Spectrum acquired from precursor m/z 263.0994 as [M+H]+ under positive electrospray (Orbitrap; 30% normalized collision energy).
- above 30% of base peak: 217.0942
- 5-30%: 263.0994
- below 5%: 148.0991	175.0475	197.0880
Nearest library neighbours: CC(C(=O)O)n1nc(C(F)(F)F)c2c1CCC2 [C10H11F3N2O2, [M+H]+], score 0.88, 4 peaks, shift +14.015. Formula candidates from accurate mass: C16H16ClF (-1.3 ppm), C14H12F2N2O (+1.4 ppm), C9H10N8O2 (-2.1 ppm), C11H13F3N2O2 (-3.0 ppm), C6H16F2N4O3S (+3.8 ppm); 9 CHNOPSFCl formulas within 5 ppm. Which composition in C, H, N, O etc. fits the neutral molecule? C11H13F3N2O2. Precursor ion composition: C11H14F3N2O2+. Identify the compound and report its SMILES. CCC(C(=O)O)n1nc(C(F)(F)F)c2c1CCC2.
